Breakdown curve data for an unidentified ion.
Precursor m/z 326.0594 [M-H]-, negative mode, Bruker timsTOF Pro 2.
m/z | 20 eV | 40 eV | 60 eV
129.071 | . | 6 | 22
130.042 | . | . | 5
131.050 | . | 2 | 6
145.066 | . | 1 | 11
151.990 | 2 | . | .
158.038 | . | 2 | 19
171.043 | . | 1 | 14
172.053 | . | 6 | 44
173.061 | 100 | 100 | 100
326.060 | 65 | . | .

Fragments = 173.061 C11H9O2-, 171.043 C11H7O2-, 145.066 C10H9O-, 129.071 C10H9-
Formula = C18H14ClNO3
Smiles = Cc1ccc2c(=O)cc(C(=O)Nc3ccc(Cl)cc3)oc2c1C
